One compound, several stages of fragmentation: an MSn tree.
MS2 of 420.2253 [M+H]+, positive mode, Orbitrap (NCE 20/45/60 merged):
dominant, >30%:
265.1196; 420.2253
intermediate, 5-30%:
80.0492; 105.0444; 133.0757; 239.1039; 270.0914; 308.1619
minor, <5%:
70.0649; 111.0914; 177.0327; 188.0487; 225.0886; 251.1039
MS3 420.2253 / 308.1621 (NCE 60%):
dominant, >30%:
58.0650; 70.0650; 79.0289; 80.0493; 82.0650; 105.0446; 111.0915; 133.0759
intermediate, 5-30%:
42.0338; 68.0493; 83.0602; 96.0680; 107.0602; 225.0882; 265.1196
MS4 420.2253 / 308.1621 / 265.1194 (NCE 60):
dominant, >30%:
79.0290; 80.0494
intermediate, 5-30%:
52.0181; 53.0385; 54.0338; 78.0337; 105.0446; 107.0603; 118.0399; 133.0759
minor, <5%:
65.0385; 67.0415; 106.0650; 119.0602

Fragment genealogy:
C21H26N9O+, minus C5H8N2O gives C16H18N7+, minus C2H5N gives C14H13N6+
Neutral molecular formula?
C21H25N9O
Can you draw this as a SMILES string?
CC(C)c1noc(CN2CCCN(c3ccc4nnc(-c5cccnc5)n4n3)CC2)n1
